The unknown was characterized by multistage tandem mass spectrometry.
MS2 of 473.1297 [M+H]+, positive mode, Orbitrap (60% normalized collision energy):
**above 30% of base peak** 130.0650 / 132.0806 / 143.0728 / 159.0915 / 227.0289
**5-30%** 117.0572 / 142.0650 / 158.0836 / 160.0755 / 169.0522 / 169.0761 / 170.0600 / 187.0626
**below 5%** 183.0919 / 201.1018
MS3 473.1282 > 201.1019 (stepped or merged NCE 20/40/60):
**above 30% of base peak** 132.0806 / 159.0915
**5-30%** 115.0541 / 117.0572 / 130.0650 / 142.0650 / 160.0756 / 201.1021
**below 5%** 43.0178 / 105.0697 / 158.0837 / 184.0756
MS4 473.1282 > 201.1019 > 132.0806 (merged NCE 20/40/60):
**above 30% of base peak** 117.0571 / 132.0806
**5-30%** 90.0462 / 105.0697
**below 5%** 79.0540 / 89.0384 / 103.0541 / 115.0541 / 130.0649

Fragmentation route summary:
C22H19F6N2O3+ -(C10H6F6O2)-> C12H13N2O+ -(C3H3NO)-> C9H10N+
Based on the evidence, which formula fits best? C22H18F6N2O3. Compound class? Carboxylic acids and derivatives / Amino acids, peptides, and analogues. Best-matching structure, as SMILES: CC(=O)NC(Cc1c[nH]c2ccccc12)C(=O)OCc1cc(C(F)(F)F)cc(C(F)(F)F)c1.
